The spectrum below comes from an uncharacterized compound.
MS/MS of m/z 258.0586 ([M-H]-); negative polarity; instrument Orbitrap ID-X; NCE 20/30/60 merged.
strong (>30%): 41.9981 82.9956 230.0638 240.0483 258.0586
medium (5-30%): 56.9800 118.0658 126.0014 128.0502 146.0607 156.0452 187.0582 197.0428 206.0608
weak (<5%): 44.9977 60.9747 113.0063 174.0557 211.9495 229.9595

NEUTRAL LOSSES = H2O (water) to 240.0483; CO (carbon monoxide) to 230.0638
FORMULA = C14H13NO2S
SMILES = OC1Cc2ccccc2C1NC(=O)c1ccsc1
